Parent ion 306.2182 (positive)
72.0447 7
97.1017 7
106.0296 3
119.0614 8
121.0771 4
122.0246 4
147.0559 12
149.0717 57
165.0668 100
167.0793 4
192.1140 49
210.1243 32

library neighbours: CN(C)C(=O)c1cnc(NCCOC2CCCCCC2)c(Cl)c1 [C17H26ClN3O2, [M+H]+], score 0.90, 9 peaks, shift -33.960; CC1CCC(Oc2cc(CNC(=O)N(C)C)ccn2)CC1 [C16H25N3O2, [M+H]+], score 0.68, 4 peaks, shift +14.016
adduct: [M+H]+
neutral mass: 305.2103
formula: C17H27N3O2
fragments: 210.1243 C10H16N3O2+, 192.1140 C10H14N3O+, 165.0668 C8H9N2O2+, 149.0717 C8H9N2O+, 147.0559 C8H7N2O+
smiles: CC1CCCCC1OCCNc1ccc(C(=O)N(C)C)cn1
instrument: Bruker timsTOF Pro 2
collision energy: 40 eV
ccs: 179.5
